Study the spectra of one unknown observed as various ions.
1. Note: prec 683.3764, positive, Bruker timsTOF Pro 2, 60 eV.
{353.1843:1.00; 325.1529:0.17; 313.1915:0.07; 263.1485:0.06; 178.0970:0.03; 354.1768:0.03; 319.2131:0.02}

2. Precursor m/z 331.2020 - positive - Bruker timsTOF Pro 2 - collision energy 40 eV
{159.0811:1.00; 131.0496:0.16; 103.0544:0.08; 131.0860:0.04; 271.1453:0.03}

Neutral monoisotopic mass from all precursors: 330.1936 from 683.3764 as [2M+Na]+; 330.1947 from 331.2020 as [M+H]+.
{"formula": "C19H26N2O3", "fragments": "from the [M+H]+ precursor, 159.0811 C11H11O+, 131.0860 C10H11+, 131.0496 C9H7O+, 103.0544 C8H7+", "smiles": "CNC(=O)C1(COC)CCCN1C(=O)c1cccc(C2CCC2)c1", "name": "1-(3-cyclobutylbenzoyl)-2-(methoxymethyl)-N-methylpyrrolidine-2-carboxamide"}
